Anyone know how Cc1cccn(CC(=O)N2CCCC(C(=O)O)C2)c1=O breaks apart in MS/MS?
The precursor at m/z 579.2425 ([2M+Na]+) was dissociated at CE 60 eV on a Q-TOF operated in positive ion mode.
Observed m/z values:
strong (>30%): 301.117
medium (5-30%): 172.038
weak (<5%): 150.056 152.069
CCS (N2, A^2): 220.6
